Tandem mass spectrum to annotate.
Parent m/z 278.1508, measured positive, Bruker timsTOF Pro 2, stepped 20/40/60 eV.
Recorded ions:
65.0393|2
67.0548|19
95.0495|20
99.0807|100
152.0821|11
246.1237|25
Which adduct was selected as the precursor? [M+H]+. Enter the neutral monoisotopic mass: 277.1426. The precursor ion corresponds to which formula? C14H20N3O3+. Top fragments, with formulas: 246.1237 C13H16N3O2+; 99.0807 C6H11O+; 95.0495 C6H7O+. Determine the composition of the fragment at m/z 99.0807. C6H11O+. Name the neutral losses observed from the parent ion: CH4O (methanol) to 246.1237. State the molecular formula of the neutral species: C14H19N3O3. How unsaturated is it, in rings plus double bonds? 7. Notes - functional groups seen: methoxy. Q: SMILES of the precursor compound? CCCc1nc(-c2noc(C3(OC)CCCC3)n2)co1.
